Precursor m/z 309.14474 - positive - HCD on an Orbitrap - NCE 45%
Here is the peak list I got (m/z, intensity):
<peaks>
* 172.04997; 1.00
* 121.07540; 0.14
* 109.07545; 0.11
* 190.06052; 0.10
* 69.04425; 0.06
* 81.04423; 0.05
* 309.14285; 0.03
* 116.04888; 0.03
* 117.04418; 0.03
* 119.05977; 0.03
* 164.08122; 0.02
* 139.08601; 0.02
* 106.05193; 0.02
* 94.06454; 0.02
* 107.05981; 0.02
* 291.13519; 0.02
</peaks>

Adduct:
[M+H]+
What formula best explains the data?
C16H16N6O
What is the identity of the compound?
4-{3-[(1H-imidazol-1-yl)methyl]azetidine-1-carbonyl}-2-phenyl-2H-1,2,3-triazole
What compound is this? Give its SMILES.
O=C(c1cnn(-c2ccccc2)n1)N1CC(Cn2ccnc2)C1
